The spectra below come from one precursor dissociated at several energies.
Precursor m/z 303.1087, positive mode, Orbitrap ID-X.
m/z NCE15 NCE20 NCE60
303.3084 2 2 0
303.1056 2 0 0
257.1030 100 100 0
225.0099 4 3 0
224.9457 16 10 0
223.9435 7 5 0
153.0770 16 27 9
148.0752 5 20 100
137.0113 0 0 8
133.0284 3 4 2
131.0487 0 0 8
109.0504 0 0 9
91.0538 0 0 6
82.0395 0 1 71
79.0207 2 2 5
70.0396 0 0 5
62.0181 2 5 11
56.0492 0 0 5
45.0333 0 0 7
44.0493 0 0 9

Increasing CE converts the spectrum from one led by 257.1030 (C13H13N4O2+) to one led by 148.0752 (C9H10NO+).
1. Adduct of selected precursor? [M+H]+
2. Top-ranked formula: C14H14N4O4
3. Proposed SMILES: O=C(O)C1c2ccccc2OCCN1C(=O)Cn1nccn1
4. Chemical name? 4-[2-(2H-1,2,3-triazol-2-yl)acetyl]-2,3,4,5-tetrahydro-1,4-benzoxazepine-5-carboxylic acid
